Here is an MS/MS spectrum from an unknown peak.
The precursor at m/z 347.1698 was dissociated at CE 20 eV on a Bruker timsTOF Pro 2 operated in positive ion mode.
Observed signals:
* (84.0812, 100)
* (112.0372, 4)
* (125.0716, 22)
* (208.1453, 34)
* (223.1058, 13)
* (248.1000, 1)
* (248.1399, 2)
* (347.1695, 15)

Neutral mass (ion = [M+H]+): 347.1698 - 1.0073 = 346.1625 Da.
Accurate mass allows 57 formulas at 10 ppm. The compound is C15H21F3N4O2 (+2.5 ppm, 6 rings plus double bonds).
Product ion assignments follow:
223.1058 C9H14F3N2O+, loss of C6H8N2O
112.0372 C3H5F3N+, loss of C12H17N3O2
84.0812 C5H10N+, loss of C10H12F3N3O2; tetrahydropyridinium (piperidine type)
Annotation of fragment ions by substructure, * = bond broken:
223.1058 *C1CCCCN1C(=O)CNCC(F)(F)F
112.0372 *CNCC(F)(F)F
84.0812 *C1CCCCN1*
ID: O=C(CNCC(F)(F)F)N1CCCCC1c1nnc(C2CCC2)o1  FORMULA: C15H21F3N4O2
Isomers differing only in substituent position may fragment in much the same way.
